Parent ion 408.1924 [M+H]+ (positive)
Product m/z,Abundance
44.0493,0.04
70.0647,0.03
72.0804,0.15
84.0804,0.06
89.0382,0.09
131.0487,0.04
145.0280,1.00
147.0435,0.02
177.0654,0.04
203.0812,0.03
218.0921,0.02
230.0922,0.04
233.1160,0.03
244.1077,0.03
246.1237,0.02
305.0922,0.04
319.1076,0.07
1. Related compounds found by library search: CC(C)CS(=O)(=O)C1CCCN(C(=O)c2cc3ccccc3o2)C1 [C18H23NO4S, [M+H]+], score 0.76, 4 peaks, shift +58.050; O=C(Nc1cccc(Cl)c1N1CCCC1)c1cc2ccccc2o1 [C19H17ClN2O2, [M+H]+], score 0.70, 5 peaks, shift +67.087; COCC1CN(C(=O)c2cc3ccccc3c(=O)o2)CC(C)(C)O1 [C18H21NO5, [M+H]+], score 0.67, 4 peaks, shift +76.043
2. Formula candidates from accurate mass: C23H25N3O4 (+1.5 ppm), C11H28F3N9S2 (-2.4 ppm), C18H34ClN3OS2 (+4.8 ppm); 50 CHNOPSFCl formulas within 5 ppm
3. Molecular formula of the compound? C23H25N3O4
4. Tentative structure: CCN1CCN(c2ccc(C(=O)OC)cc2NC(=O)c2cc3ccccc3o2)CC1
5. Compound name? methyl 3-[(1-benzofuran-2-ylcarbonyl)amino]-4-(4-ethylpiperazin-1-yl)benzoate
6. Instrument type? Orbitrap ID-X
7. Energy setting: NCE 60%
